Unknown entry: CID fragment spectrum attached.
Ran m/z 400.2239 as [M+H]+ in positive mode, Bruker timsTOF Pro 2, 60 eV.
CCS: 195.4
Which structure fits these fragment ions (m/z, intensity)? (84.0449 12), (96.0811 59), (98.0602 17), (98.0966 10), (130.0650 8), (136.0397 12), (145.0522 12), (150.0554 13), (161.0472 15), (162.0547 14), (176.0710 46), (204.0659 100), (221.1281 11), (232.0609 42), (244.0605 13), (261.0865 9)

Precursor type [M+H]+; M(neutral) = 400.2239 - 1.0073 = 399.2166 Da.
Searched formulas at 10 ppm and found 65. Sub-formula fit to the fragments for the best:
C15H29N9O2S +0.3 ppm, 98%
C22H29N3O4 +2.0 ppm, 100%
C17H30ClN7O2 +4.2 ppm, 100%
C16H30N7O3P +4.6 ppm, 100%
Fragment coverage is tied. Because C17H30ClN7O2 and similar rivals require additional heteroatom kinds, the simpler C22H29N3O4 is chosen (+2.0 ppm; RDBE 10).
Taking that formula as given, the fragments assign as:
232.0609 C12H10NO4+, loss of C10H20N2
204.0659 C11H10NO3+, loss of C11H20N2O
176.0710 C10H10NO2+, loss of C12H20N2O2
162.0547 C9H8NO2+, loss of C13H22N2O2
161.0472 C9H7NO2+, loss of C13H23N2O2
98.0602 C5H8NO+, loss of C17H22N2O3
96.0811 C6H10N+, loss of C16H20N2O4
Possible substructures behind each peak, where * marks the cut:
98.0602 *C(=O)N1CCCC1
96.0811 *CN(*)C1CCCC1
Annotated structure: 1-cyclopentyl-N-[2-methoxy-5-(pyrrolidine-1-carbonyl)phenyl]-5-oxopyrrolidine-3-carboxamide (C22H29N3O4), COc1ccc(C(=O)N2CCCC2)cc1NC(=O)C1CC(=O)N(C2CCCC2)C1
